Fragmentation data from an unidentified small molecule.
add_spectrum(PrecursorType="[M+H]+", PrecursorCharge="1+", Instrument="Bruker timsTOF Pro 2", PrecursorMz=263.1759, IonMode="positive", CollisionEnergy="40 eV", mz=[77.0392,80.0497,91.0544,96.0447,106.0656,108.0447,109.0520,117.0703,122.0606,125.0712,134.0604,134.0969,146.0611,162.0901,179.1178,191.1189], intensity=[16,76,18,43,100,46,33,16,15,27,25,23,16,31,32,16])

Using [M+H]+, the arithmetic 263.1759 - 1.0073 gives 262.1686 Da for M.
10 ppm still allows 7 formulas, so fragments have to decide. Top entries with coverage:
C8H22N8S -0.7 ppm, 33%
C15H22N2O2 +1.9 ppm, 100%
C13H27O3P -4.4 ppm, 3%
C10H23ClN6 +5.2 ppm, 22%
C8H19FN8O +7.8 ppm, 59%
Fragment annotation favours C15H22N2O2, with a +1.9 ppm error and RDBE of 6.
Can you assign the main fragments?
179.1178 C10H15N2O+, loss of C5H8O
162.0901 C10H12NO+, loss of C5H11NO
109.0520 C6H7NO+, loss of C9H16NO
108.0447 C6H6NO+, loss of C9H17NO
106.0656 C7H8N+, loss of C8H15NO2
96.0447 C5H6NO+, loss of C10H17NO
80.0497 C5H6N+, loss of C10H17NO2
Fragment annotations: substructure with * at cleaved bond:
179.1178 *NCc1ccnc(OC2CCC2)c1
162.0901 *Cc1ccnc(OC2CCC2)c1
109.0520 *Cc1ccnc(O*)c1
108.0447 *Cc1ccnc(O*)c1
The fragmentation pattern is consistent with CC1OCCC1NCc1ccnc(OC2CCC2)c1, formula C15H22N2O2.
